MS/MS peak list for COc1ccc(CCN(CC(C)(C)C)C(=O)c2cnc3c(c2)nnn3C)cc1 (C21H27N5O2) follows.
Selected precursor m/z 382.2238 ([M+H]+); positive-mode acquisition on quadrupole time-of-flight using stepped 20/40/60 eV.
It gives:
peak_mz=77.0391, int=60, label=C6H5+
peak_mz=78.0351, int=31
peak_mz=79.0547, int=80, label=C6H7+
peak_mz=91.0548, int=25, label=C7H7+
peak_mz=103.0547, int=93, label=C8H7+
peak_mz=105.0452, int=47
peak_mz=105.0704, int=248, label=C8H9+
peak_mz=106.0292, int=23
peak_mz=106.0529, int=24
peak_mz=107.0580, int=29
peak_mz=120.0575, int=61
peak_mz=133.0403, int=238
peak_mz=134.0575, int=134
peak_mz=135.0808, int=1000, label=C9H11O+
peak_mz=161.0463, int=90, label=C7H5N4O+
peak_mz=312.1465, int=22, label=C16H18N5O2+
peak_mz=354.2186, int=22
peak_mz=382.2244, int=769, label=C21H28N5O2+
CCS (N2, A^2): 190.1
